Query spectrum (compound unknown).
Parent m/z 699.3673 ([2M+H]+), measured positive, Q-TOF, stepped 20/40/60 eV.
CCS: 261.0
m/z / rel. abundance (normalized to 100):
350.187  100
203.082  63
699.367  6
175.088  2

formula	C21H23N3O2
smiles	O=C(c1cccc(N2CCCNC2=O)c1)N1CCc2ccccc2CC1
